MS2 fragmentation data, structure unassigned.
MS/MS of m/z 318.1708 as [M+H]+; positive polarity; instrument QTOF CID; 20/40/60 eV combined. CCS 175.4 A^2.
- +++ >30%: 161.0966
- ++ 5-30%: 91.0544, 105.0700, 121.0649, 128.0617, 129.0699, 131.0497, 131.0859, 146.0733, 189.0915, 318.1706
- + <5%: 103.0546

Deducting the [M+H]+ adduct from the precursor gives 318.1708 - 1.0073 = 317.1635 Da.
25 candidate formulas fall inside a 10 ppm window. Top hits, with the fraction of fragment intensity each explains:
C18H23NO4 +2.6 ppm, 100%
C16H20FN5O -5.2 ppm, 95%
C18H24ClN3 -7.4 ppm, 92%
C11H20FN7O3 +7.4 ppm, 91%
Consensus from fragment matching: C18H23NO4 (+2.6 ppm error, RDBE 8).
So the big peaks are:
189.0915 C12H13O2+, loss of C6H11NO2
161.0966 C11H13O+, loss of C7H11NO3
146.0733 C10H10O+, loss of C8H14NO3
131.0859 C10H11+, loss of C8H13NO4
131.0497 C9H7O+, loss of C9H17NO3
105.0700 C8H9+, loss of C10H15NO4
91.0544 C7H7+, loss of C11H17NO4
Compound: c1(C2(C(=O)N3CCCC(C(=O)O)C3)CC2)ccc(C)c(OC)c1; Formula: C18H23NO4
